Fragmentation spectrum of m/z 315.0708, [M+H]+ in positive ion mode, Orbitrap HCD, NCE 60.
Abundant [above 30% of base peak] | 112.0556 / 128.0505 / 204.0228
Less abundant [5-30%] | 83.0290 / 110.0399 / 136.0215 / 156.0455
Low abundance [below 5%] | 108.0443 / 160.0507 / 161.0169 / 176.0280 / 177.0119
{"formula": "C15H11FN4OS", "smiles": "Cc1cnc(C(=O)Nc2nc(-c3ccccn3)cs2)c(F)c1"}
